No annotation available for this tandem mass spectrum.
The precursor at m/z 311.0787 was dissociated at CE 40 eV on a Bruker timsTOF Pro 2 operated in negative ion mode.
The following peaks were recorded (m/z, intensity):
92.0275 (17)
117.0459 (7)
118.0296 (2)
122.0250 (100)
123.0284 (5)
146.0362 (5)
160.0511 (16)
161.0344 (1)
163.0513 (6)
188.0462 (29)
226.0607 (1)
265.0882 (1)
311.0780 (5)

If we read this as [M-H]-, the neutral should be 311.0787 + 1.0073 = 312.0860 Da.
My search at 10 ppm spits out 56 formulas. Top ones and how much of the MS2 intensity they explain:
C15H12N4O4 +0.4 ppm, 100%
C10H13ClN8O2 +3.1 ppm, 99%
C12H13FN4O5 -3.3 ppm, 99%
C11H19F2N2O2PS -4.2 ppm, 100%
C13H17N2O5P -4.9 ppm, 100%
Tied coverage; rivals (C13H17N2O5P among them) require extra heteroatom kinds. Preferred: C15H12N4O4, +0.4 ppm, RDBE 12.
The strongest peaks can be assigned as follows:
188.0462 C9H6N3O2-, loss of C6H5NO2
160.0511 C8H6N3O-, loss of C7H5NO3
146.0362 C7H4N3O-, loss of C8H7NO3
122.0250 C6H4NO2-, loss of C9H7N3O2
117.0459 C7H5N2-, loss of C8H6N2O4
Assigned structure Cc1oc2ncnc(NC(=O)c3ccc([N+](=O)[O-])cc3)c2c1C; molecular formula C15H12N4O4.
